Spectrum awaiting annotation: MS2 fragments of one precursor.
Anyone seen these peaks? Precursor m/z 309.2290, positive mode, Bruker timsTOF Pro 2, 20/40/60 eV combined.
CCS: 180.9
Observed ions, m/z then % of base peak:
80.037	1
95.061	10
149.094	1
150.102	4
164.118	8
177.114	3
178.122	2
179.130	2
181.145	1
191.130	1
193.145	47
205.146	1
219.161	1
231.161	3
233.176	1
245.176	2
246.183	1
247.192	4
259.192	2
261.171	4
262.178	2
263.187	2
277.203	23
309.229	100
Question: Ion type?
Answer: [M+H]+
Question: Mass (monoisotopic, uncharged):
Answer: 308.2212
Question: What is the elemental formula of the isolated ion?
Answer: C16H29N4O2+
Question: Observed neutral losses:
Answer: CH4O (methanol) to 277.203
Question: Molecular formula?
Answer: C16H28N4O2
Question: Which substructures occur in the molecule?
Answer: alcohol, methoxy, aniline nitrogen, piperidine, pyrimidine
Question: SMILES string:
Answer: COC1(CO)CCN(c2cc(C(C)C)nc(N(C)C)n2)CC1
